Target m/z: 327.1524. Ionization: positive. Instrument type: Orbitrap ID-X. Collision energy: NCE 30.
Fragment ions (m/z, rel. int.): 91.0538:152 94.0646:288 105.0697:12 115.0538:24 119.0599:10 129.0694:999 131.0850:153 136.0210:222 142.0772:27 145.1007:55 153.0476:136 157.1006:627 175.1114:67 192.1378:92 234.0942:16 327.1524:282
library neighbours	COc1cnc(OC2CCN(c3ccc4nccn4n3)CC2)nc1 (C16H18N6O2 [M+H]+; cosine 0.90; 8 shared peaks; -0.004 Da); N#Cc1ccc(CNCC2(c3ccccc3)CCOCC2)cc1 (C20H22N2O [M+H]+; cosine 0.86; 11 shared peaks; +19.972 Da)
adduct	[M+H]+
candidate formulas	C11H18N8O4 (+0.1 ppm), C19H22N2OS (-0.5 ppm), C13H21F3N2O4 (-0.7 ppm); 19 CHNOPSFCl formulas within 5 ppm
formula	C19H22N2OS
precursor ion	C19H23N2OS+
fragments	192.1378 C12H18NO+, 157.1006 C12H13+, 153.0476 C7H9N2S+, 136.0210 C7H6NS+, 131.0850 C10H11+, 129.0694 C10H9+, 94.0646 C6H8N+, 91.0538 C7H7+
smiles	S=C(NCC1(c2ccccc2)CCOCC1)Nc1ccccc1
